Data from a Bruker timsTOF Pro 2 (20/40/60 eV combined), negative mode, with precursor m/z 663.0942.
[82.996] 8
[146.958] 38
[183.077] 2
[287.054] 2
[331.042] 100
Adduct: [2M-H]-
Formula: C12H16N2O5S2
Fragments: 146.958 C4H3O2S2-; 82.996 C4H3S-
Smiles: O=C(O)C1CCN(C(=O)CNS(=O)(=O)c2cccs2)CC1
